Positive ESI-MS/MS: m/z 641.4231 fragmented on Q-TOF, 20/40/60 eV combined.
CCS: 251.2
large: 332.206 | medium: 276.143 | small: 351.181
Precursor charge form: [2M+Na]+. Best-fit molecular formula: C15H27N5O2. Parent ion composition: C30H54N10NaO4+. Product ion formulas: 332.206 C15H27N5NaO2+; 276.143 C11H19N5NaO2+. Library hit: 1-[(1-tert-butyl-1H-1,2,3-triazol-4-yl)methyl]-2-(methoxymethyl)-N-methylpyrrolidine-2-carboxamide. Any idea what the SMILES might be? CNC(=O)C1(COC)CCCN1Cc1cn(C(C)(C)C)nn1.
